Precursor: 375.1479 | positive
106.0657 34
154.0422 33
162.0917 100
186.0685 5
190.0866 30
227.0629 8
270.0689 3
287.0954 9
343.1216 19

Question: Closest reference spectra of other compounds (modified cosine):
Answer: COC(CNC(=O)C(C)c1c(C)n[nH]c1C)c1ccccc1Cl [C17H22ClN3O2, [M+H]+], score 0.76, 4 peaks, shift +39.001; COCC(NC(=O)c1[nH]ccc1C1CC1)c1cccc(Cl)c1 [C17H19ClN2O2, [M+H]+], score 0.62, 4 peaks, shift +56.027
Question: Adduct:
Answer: [M+H]+
Question: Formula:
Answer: C20H23ClN2O3
Question: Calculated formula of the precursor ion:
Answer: C20H24ClN2O3+
Question: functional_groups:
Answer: amide, methoxy, benzene ring, aryl chloride
Question: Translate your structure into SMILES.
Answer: CCC(=O)NC(C(=O)NCC(OC)c1ccc(Cl)cc1)c1ccccc1
Question: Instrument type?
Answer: Bruker timsTOF Pro 2
Question: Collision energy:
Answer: 20 eV
Question: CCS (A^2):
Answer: 187.7
